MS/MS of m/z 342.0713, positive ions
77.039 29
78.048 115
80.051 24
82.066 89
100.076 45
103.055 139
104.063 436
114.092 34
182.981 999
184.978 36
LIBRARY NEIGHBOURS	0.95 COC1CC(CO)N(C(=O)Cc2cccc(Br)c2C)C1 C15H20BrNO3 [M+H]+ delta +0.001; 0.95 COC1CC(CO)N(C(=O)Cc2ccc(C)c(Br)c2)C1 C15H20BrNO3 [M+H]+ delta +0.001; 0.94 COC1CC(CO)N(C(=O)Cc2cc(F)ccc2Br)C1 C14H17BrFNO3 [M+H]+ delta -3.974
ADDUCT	[M+H]+
FORMULA	C15H20BrNO3
PRECURSOR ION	C15H21BrNO3+
DIAGNOSTIC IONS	77.039 = phenyl
SMILES	COC1CC(CO)N(C(=O)Cc2ccc(Br)cc2C)C1
INSTRUMENT	Bruker timsTOF Pro 2
COLLISION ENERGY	60 eV
CCS	245.2
